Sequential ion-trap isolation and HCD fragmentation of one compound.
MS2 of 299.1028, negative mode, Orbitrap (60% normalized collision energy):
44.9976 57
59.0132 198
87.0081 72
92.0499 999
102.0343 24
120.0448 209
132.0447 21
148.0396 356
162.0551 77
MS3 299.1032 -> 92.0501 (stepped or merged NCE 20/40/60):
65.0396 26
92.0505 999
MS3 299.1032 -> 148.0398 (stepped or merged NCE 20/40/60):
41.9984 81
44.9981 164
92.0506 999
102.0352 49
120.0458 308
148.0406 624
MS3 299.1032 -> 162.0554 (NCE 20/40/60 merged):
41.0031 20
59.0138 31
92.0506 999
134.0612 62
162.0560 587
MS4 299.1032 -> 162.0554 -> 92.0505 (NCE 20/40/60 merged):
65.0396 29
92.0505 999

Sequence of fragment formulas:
C16H15N2O4- -(C10H9NO4)-> C6H6N-
C16H15N2O4- -(C8H9NO2)-> C8H6NO2-
C16H15N2O4- -(C7H7NO2)-> C9H8NO2- -(C3H2O2)-> C6H6N-
{"adduct": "[M-H]-", "formula": "C16H16N2O4", "class": "Benzenoids > Benzene and substituted derivatives", "smiles": "O=C(Nc1ccccc1)C(O)C(O)C(=O)Nc1ccccc1"}
